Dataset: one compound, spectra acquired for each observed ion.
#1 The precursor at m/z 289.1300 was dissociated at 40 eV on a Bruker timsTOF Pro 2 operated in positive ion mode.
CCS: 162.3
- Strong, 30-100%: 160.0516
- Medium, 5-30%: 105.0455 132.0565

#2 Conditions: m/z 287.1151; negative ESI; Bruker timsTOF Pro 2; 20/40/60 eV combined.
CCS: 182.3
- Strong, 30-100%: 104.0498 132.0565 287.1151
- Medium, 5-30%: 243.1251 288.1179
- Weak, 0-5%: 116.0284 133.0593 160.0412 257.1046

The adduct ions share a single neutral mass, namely 288.1227 from 289.1300 as [M+H]+; 288.1224 from 287.1151 as [M-H]-.
Empirical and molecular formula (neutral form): C14H16N4O3. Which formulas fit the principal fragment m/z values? from the [M+H]+ precursor, 160.0516 C8H6N3O+; 132.0565 C7H6N3+. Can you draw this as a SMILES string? Cc1nn2cccnc2c1C(=O)N1CCC(C)(C(=O)O)C1. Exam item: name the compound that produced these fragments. 3-methyl-1-{2-methylpyrazolo[1,5-a]pyrimidine-3-carbonyl}pyrrolidine-3-carboxylic acid.
